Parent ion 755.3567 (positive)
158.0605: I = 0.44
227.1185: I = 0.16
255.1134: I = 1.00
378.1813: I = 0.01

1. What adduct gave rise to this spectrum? [2M+H]+
2. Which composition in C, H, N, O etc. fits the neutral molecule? C22H23N3O3
3. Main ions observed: 255.1134 C15H15N2O2+; 227.1185 C14H15N2O+; 158.0605 C10H8NO+
4. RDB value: 13
5. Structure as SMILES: COc1ccc(NC(=O)C2CCCN2C(=O)c2cn(C)c3ccccc23)cc1
6. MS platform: Bruker timsTOF Pro 2
7. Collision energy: 40 eV
8. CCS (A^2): 266.7
